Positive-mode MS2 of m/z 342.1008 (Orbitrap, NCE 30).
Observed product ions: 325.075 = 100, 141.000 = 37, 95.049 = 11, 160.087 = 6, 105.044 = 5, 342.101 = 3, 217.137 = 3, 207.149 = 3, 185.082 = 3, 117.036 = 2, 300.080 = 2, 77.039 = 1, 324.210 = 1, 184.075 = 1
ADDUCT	[M+H]+
NEUTRAL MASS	341.0946
CANDIDATE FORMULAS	C9H18F3NO9 (+0.5 ppm), C15H19NO6S (+0.6 ppm), C16H15N5O2S (-3.3 ppm), C14H9F2N9 (-4.0 ppm), C11H18F2N3O5P (-5.0 ppm); 40 CHNOPSFCl formulas within 5 ppm
FORMULA	C16H15N5O2S
PRECURSOR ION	C16H16N5O2S+
SMILES	Cc1nc(NC(N)=NS(=O)(=O)c2ccccc2)nc2ccccc12
NAME	2-(benzenesulfonyl)-1-(4-methylquinazolin-2-yl)guanidine
